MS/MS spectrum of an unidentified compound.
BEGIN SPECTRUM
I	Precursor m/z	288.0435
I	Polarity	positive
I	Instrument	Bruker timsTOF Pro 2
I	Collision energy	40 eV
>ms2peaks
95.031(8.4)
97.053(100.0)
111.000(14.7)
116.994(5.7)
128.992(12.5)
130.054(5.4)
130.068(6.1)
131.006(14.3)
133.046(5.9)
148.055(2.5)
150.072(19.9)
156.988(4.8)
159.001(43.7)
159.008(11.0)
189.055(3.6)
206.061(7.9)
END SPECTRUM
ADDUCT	[M+H]+
FORMULA	C12H11ClFNO4
SMILES	O=C(COc1ccc(F)cc1Cl)NC1(C(=O)O)CC1
NAME	1-[2-(2-chloro-4-fluorophenoxy)acetamido]cyclopropane-1-carboxylic acid
